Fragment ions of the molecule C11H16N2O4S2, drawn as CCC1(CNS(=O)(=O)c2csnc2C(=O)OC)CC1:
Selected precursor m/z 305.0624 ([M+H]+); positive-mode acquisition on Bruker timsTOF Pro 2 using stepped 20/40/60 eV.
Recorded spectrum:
[222.9842]=14
[205.9581]=100
[190.9591]=22
[175.9477]=10
[141.9960]=2
[99.1048]=14
[98.0972]=7
[84.0815]=22
[83.0868]=9
CCS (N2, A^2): 229.6
